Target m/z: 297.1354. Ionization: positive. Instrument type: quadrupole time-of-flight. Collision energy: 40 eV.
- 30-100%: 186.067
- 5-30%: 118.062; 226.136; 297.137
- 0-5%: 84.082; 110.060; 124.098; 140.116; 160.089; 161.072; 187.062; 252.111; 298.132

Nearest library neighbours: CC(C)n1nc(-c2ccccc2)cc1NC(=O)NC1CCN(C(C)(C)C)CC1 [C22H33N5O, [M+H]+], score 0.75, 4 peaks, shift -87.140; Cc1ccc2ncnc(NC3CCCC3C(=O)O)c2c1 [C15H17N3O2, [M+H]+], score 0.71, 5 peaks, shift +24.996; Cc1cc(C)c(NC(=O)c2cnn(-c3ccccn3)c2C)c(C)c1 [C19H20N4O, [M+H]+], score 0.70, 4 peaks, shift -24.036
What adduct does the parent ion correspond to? [M+H-CH3OH]+
Possible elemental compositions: C17H20N4O3 (+2.4 ppm), C14H27ClF2N2S (-2.5 ppm), C9H24N6O5S (+4.4 ppm), C11H25ClN4O5 (+9.1 ppm), C10H25N4O6P (+9.7 ppm); 44 CHNOPSFCl formulas within 10 ppm
Deduce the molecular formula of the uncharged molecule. C17H20N4O3
Best-matching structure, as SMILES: COC(=O)NC1(C(=O)Nc2ccc(-c3ncc[nH]3)cc2)CCCC1
